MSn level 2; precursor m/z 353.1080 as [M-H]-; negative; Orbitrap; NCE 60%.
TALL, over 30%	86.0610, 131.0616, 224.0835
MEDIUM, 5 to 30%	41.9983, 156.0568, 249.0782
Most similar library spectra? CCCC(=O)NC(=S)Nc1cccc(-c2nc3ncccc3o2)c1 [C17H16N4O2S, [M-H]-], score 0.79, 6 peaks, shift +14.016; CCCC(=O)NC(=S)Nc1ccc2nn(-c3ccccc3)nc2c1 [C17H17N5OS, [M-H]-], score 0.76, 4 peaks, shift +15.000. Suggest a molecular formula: C18H18N4O2S. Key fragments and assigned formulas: 224.0835 C13H10N3O-; 86.0610 C4H8NO-; 41.9983 CNO-. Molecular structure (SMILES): Cc1cc(-c2nc3ncccc3o2)ccc1NC(=S)NC(=O)C(C)C.
